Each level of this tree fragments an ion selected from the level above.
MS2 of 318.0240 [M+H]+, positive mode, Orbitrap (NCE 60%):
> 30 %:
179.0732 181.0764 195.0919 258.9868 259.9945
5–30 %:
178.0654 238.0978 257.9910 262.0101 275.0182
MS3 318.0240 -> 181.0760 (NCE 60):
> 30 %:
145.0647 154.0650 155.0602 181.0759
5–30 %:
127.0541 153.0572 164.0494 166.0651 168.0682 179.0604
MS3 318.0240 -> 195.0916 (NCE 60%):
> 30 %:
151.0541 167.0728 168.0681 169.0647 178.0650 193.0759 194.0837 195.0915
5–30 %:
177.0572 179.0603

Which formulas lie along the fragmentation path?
C14H13BrN3O+ -(C2H4BrNO)-> C12H9N2+
C14H13BrN3O+ -(CH2BrNO)-> C13H11N2+
1. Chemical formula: C14H12BrN3O
2. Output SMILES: Nc1ncc(Br)cc1-c1ccc2c(c1)CCNC2=O
3. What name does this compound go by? 6-(2-amino-5-bromopyridin-3-yl)-3,4-dihydroisoquinolin-1(2H)-one
